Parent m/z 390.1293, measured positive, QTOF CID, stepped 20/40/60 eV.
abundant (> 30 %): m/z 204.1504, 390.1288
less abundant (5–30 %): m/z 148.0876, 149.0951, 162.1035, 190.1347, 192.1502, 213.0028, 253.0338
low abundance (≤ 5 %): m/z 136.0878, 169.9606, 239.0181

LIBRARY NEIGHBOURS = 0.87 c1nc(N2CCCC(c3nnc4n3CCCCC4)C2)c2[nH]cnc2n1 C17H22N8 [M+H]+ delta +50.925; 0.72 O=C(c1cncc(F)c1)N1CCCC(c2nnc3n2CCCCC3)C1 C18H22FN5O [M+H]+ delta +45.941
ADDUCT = [M+H]+
FORMULA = C18H24BrN5
FRAGMENTS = 213.0028 C8H10BrN2+, 204.1504 C12H18N3+, 148.0876 C8H10N3+
RDBE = 9
GROUPS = pyridine, piperidine, aryl bromide
SMILES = Cc1cc(Br)cnc1N1CCCC(c2nnc3n2CCCCC3)C1
